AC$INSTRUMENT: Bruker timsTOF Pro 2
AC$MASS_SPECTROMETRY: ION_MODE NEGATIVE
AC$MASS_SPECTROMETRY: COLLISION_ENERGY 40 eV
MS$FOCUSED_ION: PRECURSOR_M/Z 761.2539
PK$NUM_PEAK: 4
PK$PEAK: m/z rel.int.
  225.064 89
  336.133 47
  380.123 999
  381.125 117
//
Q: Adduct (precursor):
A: [2M-H]-
Q: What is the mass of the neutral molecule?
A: 381.1300
Q: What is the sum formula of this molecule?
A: C18H18F3N3O3
Q: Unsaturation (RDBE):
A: 10
Q: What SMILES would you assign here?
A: Cc1ccccc1-n1ncc(C(=O)N2CCC(C)(C(=O)O)C2)c1C(F)(F)F
Q: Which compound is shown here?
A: 3-methyl-1-[1-(2-methylphenyl)-5-(trifluoromethyl)-1H-pyrazole-4-carbonyl]pyrrolidine-3-carboxylic acid
